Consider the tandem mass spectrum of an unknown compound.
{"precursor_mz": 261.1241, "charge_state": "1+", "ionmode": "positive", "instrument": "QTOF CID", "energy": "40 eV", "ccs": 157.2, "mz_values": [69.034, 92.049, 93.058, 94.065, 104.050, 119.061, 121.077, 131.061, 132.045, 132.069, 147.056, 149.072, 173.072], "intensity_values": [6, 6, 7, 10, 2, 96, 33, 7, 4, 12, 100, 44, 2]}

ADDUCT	[M+H]+
NEUTRAL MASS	260.1161
PRECURSOR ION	C14H17N2O3+
FRAGMENTS	149.072 C8H9N2O+; 147.056 C8H7N2O+; 132.069 C8H8N2+; 131.061 C8H7N2+; 121.077 C7H9N2+; 119.061 C7H7N2+; 94.065 C6H8N+; 93.058 C6H7N+
FORMULA	C14H16N2O3
RDBE	8
GROUPS	amide, lactam, benzene ring
SMILES	O=C1CN(C(=O)CC2CCOC2)c2ccccc2N1
NAME	4-[2-(oxolan-3-yl)acetyl]-1,2,3,4-tetrahydroquinoxalin-2-one
